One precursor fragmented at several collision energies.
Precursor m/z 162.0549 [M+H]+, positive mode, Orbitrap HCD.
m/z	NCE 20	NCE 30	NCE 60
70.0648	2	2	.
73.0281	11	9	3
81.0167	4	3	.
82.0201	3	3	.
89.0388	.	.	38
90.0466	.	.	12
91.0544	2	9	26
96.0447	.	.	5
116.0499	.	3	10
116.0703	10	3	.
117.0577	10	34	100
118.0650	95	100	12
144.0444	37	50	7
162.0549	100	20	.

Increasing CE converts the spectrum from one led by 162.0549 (C9H8NO2+) to one led by 117.0577 (C8H7N+).
Formula: C9H7NO2
Smiles: O=C(O)c1ccn2ccccc12
Name: Indolizine-1-carboxylic acid
